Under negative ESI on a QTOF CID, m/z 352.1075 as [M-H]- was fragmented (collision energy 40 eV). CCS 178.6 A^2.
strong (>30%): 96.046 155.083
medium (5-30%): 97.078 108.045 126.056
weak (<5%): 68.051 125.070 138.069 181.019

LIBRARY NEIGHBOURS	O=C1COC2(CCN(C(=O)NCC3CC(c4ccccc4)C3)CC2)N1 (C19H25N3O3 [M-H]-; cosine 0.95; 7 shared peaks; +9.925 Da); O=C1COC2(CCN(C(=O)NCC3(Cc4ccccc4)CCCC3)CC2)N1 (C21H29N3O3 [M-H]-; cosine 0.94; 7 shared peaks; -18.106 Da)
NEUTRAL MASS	353.1142
FORMULA	C16H20ClN3O4
FRAGMENTS	155.083 C7H11N2O2-, 126.056 C6H8NO2-, 108.045 C6H6NO-, 97.078 C5H9N2-, 96.046 C5H6NO-
SMILES	c1cc(Cl)cc(CNC(=O)N2CCC3(CC2)NC(=O)CO3)c1OC
